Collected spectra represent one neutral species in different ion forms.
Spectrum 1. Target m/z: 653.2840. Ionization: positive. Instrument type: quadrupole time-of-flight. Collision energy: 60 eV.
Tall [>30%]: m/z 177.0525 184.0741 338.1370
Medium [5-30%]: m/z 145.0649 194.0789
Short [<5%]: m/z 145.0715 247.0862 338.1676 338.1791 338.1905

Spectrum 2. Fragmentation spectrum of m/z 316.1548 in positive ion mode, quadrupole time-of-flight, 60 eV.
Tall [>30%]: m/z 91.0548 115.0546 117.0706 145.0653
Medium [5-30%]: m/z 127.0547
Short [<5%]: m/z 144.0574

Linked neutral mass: 315.1474 from 653.2840 as [2M+Na]+, 315.1475 from 316.1548 as [M+H]+
formula	C18H21NO4
fragments	from the [2M+Na]+ precursor, 338.1370 C18H21NNaO4+; 194.0789 C8H13NNaO3+; 184.0741 C10H11NNaO+; 177.0525 C8H10NaO3+; 145.0649 C10H9O+
smiles	CC(NC(=O)CC1(C(=O)O)CCCC1)c1cc2ccccc2o1
